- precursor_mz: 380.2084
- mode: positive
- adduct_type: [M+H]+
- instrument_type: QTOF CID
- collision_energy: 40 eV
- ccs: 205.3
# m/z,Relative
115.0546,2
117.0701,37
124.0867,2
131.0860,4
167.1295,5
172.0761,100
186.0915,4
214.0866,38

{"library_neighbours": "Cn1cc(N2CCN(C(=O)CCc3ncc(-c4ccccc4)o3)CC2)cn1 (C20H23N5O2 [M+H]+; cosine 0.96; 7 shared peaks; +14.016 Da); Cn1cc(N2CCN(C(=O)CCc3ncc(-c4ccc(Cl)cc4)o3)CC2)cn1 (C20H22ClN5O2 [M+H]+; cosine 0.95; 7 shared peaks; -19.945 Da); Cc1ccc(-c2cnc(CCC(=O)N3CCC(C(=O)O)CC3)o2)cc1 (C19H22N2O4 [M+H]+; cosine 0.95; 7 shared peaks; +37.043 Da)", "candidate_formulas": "C21H25N5O2 (+0.8 ppm), C20H29NO6 (+4.3 ppm), C17H31ClFN3O3 (-7.1 ppm), C15H29F4NO5 (+7.7 ppm), C18H35ClNO3P (-8.4 ppm); 43 CHNOPSFCl formulas within 10 ppm", "formula": "C21H25N5O2", "fragments": "214.0866 C13H12NO2+, 186.0915 C12H12NO+, 172.0761 C11H10NO+, 167.1295 C8H15N4+", "smiles": "Cc1ccc(-c2cnc(CCC(=O)N3CCN(c4cnn(C)c4)CC3)o2)cc1", "name": "1-[4-(1-methyl-1H-pyrazol-4-yl)piperazin-1-yl]-3-[5-(4-methylphenyl)-1,3-oxazol-2-yl]propan-1-one"}
